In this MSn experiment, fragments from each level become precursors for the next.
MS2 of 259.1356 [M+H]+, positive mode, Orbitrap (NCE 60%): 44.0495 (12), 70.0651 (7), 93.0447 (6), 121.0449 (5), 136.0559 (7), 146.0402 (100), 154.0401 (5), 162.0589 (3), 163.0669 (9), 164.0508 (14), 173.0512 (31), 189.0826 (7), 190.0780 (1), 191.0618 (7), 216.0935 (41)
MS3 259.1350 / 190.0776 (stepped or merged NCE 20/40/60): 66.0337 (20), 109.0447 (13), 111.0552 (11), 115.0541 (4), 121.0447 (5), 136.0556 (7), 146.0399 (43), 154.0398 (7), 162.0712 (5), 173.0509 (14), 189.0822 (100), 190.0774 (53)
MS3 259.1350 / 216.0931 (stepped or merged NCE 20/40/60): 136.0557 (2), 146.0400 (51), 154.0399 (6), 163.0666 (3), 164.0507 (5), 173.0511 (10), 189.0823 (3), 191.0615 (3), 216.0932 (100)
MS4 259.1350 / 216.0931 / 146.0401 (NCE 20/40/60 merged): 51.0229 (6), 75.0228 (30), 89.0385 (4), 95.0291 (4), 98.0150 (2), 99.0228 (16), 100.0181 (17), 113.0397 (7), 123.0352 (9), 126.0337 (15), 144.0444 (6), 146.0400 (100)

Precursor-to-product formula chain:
C14H16FN4+, minus C4H7N gives C10H9FN3+
C14H16FN4+, minus C2H5N gives C12H11FN3+
Proposed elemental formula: C14H15FN4. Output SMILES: Fc1ccc(-c2cncc(N3CCNCC3)n2)cc1.
